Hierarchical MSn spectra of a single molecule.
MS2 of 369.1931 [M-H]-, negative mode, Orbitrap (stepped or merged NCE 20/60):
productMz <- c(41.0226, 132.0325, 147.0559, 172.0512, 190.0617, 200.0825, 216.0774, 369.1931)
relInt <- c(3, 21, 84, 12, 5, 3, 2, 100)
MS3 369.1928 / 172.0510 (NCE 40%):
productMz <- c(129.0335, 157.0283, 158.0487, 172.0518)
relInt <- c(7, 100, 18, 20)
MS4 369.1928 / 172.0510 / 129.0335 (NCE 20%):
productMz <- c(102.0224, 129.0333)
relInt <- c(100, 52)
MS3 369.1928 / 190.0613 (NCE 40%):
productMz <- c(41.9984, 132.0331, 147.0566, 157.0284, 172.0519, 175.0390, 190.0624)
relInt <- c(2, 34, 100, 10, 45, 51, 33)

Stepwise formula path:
C20H25N4O3-, minus C11H19NO2 gives C9H6N3O-, minus C2H3O gives C7H3N3-
C20H25N4O3-, minus C11H17NO gives C9H8N3O2-
1. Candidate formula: C20H26N4O3
2. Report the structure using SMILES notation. Cn1c(=O)[nH]c2ccc(C(=O)NC3CCN(C(=O)C4CCCCC4)C3)cc21
